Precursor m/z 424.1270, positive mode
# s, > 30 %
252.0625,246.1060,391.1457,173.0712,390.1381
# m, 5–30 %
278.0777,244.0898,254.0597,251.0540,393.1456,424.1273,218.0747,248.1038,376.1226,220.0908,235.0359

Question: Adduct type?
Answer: [M+H]+
Question: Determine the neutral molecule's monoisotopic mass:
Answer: 423.1188
Question: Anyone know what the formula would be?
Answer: C21H21N5OS2
Question: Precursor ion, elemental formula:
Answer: C21H22N5OS2+
Question: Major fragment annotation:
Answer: 278.0777 C13H16N3S2+; 252.0625 C11H14N3S2+; 235.0359 C11H11N2S2+; 220.0908 C11H14N3S+; 218.0747 C11H12N3S+; 173.0712 C10H9N2O+
Question: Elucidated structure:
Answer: CC1CCc2c(sc3nc(SC(C)c4nc5ccccc5c(=O)[nH]4)nc(N)c23)C1
Question: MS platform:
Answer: Bruker timsTOF Pro 2
Question: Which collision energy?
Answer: 40 eV
Question: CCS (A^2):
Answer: 201.5
